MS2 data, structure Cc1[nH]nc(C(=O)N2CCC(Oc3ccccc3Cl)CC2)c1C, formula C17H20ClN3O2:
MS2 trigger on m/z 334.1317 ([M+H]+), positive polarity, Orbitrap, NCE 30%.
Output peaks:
334.1316 / 0.03,
212.0839 / 0.24,
206.1290 / 0.11,
152.0819 / 0.22,
148.0754 / 0.10,
141.0659 / 1.00,
123.0554 / 0.87,
84.0808 / 0.25
